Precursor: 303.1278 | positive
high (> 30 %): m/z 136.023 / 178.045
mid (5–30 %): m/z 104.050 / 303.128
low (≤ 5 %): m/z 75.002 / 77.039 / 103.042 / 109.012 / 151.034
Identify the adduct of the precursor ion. [M+H]+
Top-ranked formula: C15H18N4OS
Fragment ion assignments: 178.045 C8H8N3S+
Groups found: urea, benzene ring
Translate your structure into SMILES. O=C(Nc1nc(-c2ccccc2)ns1)NC1CCCCC1
Which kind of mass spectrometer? Bruker timsTOF Pro 2
Collision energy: 20/40/60 eV combined
Collision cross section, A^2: 176.3
